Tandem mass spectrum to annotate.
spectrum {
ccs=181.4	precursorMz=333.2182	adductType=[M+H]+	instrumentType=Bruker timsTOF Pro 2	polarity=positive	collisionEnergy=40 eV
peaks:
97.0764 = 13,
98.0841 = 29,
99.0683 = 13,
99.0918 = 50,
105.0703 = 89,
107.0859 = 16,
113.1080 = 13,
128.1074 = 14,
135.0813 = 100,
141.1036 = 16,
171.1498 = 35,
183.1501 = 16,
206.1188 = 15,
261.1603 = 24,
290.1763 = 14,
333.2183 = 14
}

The [M+H]+ assignment implies a neutral mass of 333.2182 - 1.0073 = 332.2109 Da.
Candidate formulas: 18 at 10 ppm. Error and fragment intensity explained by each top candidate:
C12H28N8OS +0.7 ppm, 100%
C19H28N2O3 +2.8 ppm, 100%
C13H29N6O2P +5.9 ppm, 97%
C12H25FN8O2 +7.4 ppm, 97%
Candidate C19H28N2O3 preferred (+2.8 ppm, RDBE 7); candidates such as C12H28N8OS achieve the same coverage only with more heteroatom kinds.
The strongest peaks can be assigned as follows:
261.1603 C15H21N2O2+, loss of C4H8O
183.1501 C10H19N2O+, loss of C9H10O2
171.1498 C9H19N2O+, loss of C10H10O2
141.1036 C7H13N2O+, loss of C12H16O2
135.0813 C9H11O+, loss of C10H18N2O2
107.0859 C8H11+, loss of C11H18N2O3
105.0703 C8H9+, loss of C11H20N2O3
99.0918 C5H11N2+, loss of C14H18O3
98.0841 C5H10N2+, loss of C14H19O3
Fragmentation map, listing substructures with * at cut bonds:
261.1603 *CN1CCN(C(=O)COc2cc(C)cc(C)c2)CC1
171.1498 *N1CCN(CC2CCOC2)CC1
141.1036 *CC(=O)N1CCN(C*)CC1
135.0813 *COc1cc(C)cc(C)c1
Taken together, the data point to Cc1cc(C)cc(OCC(=O)N2CCN(CC3CCOC3)CC2)c1 (C19H28N2O3).
